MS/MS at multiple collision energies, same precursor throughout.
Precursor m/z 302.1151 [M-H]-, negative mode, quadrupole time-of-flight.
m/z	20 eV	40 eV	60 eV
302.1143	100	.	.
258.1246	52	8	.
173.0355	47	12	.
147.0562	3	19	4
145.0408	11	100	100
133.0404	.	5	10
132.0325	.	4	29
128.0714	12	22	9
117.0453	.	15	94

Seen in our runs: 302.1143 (C15H16N3O4-) tops the low-energy scan, 145.0408 (C8H5N2O-) tops the high-energy scan.
FORMULA	C15H17N3O4
SMILES	O=C(O)C1CCCN(C(=O)Cn2c(=O)[nH]c3ccccc32)C1
NAME	1-[2-(2-oxo-2,3-dihydro-1H-1,3-benzodiazol-1-yl)acetyl]piperidine-3-carboxylic acid
